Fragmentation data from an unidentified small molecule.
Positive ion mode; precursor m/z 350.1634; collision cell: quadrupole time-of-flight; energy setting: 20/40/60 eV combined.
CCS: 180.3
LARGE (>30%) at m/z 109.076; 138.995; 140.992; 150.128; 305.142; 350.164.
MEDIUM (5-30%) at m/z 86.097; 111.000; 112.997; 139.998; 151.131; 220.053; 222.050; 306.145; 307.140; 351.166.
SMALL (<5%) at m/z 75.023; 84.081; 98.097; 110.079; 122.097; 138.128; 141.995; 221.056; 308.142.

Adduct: [M+H]+
Neutral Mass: 349.1557
Fragments: 305.142 C17H22ClN2O+; 220.053 C12H11ClNO+; 150.128 C10H16N+; 138.995 C7H4ClO+; 111.000 C6H4Cl+; 109.076 C6H9N2+; 86.097 C5H12N+; 84.081 C5H10N+
Neutral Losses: CH3NO (formamide (or NH3 + CO)) to 305.142
Formula: C18H24ClN3O2
Rdbe: 8
Smiles: NC(=O)C1(N2CCCCC2)CCN(C(=O)c2ccccc2Cl)CC1
